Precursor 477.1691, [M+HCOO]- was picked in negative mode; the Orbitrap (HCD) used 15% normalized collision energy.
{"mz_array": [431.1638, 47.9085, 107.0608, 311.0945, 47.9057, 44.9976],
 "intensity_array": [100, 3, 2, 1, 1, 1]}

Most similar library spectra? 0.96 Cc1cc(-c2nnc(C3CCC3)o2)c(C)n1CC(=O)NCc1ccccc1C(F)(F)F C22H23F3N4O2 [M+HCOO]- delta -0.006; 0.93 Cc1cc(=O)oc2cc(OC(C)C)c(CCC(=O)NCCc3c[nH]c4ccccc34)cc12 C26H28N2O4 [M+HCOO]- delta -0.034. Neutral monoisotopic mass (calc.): 432.1710. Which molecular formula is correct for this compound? C23H21FN6O2. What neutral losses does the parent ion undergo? CH2O2 (formic acid from the adduct) to 431.1638. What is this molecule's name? 1-[3-(4-fluorophenyl)-[1,2]oxazolo[5,4-d]pyrimidin-4-yl]-N-(6-methylpyridin-2-yl)piperidine-3-carboxamide. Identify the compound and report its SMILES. Cc1cccc(NC(=O)C2CCCN(c3ncnc4onc(-c5ccc(F)cc5)c34)C2)n1.
